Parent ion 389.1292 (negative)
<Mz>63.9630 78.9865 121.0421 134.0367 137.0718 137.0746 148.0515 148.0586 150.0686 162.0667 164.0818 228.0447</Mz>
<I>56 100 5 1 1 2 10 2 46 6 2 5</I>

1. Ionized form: [M-H]-
2. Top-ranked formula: C18H22N4O4S
3. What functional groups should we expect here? amide; sulfonamide; benzene ring; pyrimidine
4. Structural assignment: Cc1ccc(CNC(=O)Cn2cnc3c(c2=O)CCN(S(C)(=O)=O)C3)cc1
5. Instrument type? Bruker timsTOF Pro 2
6. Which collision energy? 60 eV
7. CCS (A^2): 192.8
